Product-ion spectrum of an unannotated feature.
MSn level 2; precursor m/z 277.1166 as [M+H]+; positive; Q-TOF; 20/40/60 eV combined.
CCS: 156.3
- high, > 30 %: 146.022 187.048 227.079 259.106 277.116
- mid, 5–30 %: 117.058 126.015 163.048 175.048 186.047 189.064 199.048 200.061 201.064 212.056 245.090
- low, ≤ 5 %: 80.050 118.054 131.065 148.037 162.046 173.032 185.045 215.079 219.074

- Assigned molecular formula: C12H15F3N2O2
- Deduced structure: COC1CC(CO)N(c2cc(C(F)(F)F)ccn2)C1
